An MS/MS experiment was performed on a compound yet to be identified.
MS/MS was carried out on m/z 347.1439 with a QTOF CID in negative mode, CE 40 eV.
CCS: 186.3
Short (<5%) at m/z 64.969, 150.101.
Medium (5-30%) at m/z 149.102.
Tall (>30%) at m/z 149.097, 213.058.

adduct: [M-H]-
formula: C18H24N2O3S
smiles: CCOc1cc(C)c(C(C)C)cc1S(=O)(=O)NCc1cccnc1
